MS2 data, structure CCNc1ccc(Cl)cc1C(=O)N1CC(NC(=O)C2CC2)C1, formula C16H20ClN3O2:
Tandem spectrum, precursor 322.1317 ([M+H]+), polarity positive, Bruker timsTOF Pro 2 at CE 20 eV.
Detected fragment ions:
strong (>30%): 182.0375 [C9H9ClNO+] 322.1321 [C16H21ClN3O2+]
medium (5-30%): 141.1033 [C7H13N2O+] 142.0872 164.0270 [C9H7ClN+] 254.1062 [C12H17ClN3O+] 255.0926
weak (<5%): 124.0768 [C7H10NO+] 167.0825 304.1212 [C16H19ClN3O+]
